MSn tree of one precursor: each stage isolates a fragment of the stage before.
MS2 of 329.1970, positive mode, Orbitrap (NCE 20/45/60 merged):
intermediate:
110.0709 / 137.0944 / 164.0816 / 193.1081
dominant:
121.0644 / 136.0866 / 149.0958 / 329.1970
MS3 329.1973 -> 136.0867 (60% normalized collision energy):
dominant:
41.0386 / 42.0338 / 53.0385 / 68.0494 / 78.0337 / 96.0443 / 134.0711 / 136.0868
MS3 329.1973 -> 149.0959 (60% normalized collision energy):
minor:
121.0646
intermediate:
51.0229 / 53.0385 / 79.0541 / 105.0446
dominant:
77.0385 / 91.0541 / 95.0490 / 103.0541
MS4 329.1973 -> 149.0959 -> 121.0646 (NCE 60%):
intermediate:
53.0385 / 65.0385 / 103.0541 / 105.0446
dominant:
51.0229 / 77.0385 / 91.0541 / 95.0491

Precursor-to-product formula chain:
C18H25N4O2+ -(C11H15NO2)-> C7H10N3+
C18H25N4O2+ -(C8H12N4O)-> C10H13O+ -(C2H4)-> C8H9O+
Q: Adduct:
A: [M+H]+
Q: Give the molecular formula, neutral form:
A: C18H24N4O2
Q: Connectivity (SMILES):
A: CCOc1ccccc1CCNC(=O)C1CCc2nc(C)nn2C1
